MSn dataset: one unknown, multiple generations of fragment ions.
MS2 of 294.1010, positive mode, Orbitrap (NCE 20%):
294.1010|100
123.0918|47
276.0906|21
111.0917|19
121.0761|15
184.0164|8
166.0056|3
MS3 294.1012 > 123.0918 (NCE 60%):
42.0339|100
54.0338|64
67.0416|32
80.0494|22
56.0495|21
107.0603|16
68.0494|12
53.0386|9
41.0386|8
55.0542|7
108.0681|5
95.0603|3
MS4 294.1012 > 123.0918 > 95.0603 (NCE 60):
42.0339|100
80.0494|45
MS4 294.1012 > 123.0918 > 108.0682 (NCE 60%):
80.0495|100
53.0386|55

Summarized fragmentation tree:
C14H17ClN3O2+ -(C7H6ClNO2)-> C7H11N2+ -(C2H4)-> C5H7N2+
C14H17ClN3O2+ -(C7H6ClNO2)-> C7H11N2+ -(CH3)-> C6H8N2+
How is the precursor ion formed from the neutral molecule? [M+H]+
Best-fit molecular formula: C14H16ClN3O2
Which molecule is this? 2-chloro-5-{[(3-ethyl-1-methyl-1H-pyrazol-4-yl)methyl]amino}benzoic acid
Assigned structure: N(Cc1cn(C)nc1CC)c1ccc(Cl)c(C(=O)O)c1
